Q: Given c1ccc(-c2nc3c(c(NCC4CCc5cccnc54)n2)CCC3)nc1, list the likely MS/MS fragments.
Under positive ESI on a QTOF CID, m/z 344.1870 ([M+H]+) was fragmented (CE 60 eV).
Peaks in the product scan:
strong (>30%): 117.0576 [C8H7N+] 121.0763 [C7H9N2+] 132.0811 [C9H10N+] 196.0875 [C12H10N3+]
medium (5-30%): 78.0342 [C5H4N+] 94.0653 [C6H8N+] 105.0449 109.0762 130.0658 [C9H8N+] 213.1139 [C12H13N4+] 225.1142 [C13H13N4+]
weak (<5%): 115.0547 [C9H7+]
